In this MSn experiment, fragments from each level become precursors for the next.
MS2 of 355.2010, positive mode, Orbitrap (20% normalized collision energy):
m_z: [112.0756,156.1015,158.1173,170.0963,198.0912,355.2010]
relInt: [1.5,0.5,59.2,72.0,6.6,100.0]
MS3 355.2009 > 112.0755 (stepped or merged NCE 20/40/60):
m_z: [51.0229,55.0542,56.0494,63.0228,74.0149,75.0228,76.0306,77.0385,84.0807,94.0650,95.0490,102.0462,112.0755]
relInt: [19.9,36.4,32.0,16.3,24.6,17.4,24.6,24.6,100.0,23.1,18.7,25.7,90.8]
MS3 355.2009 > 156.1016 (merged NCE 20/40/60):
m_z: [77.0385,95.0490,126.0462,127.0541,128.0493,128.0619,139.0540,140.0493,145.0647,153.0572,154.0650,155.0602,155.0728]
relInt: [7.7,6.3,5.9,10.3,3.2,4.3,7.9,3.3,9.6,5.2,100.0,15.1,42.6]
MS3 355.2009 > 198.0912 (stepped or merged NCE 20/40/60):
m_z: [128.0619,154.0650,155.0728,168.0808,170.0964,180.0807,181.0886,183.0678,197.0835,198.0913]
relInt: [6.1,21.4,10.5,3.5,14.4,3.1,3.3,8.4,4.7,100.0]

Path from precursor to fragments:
C21H27N2O3+ -(C15H17NO2)-> C6H10NO+
C21H27N2O3+ -(C13H13NO)-> C8H14NO2+
C21H27N2O3+ -(C8H15NO2)-> C13H12NO+
Adduct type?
[M+H]+
Proposed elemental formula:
C21H26N2O3
2D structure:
CCOC(=O)C1CCN(C(=O)Cc2cccn2-c2ccc(C)cc2)CC1
Compound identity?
ETHYL 1-{2-[1-(4-METHYLPHENYL)-1H-PYRROL-2-YL]ACETYL}PIPERIDINE-4-CARBOXYLATE
